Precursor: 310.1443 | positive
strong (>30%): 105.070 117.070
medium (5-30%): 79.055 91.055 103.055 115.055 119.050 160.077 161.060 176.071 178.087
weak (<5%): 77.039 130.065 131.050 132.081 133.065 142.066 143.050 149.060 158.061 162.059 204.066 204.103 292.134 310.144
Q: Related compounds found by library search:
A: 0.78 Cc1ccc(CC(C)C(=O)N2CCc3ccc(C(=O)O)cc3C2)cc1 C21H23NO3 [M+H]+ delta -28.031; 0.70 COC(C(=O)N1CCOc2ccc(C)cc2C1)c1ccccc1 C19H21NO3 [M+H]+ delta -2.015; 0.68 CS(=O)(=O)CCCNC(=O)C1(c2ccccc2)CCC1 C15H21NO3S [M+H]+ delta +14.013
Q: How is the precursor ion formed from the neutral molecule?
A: [M+H]+
Q: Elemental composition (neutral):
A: C19H19NO3
Q: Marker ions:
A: 91.055 = benzyl/tropylium
Q: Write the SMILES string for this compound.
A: CC(C(=O)N1CCc2c(cccc2C(=O)O)C1)c1ccccc1
Q: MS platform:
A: Bruker timsTOF Pro 2
Q: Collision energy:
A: 40 eV
Q: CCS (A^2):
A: 174.0
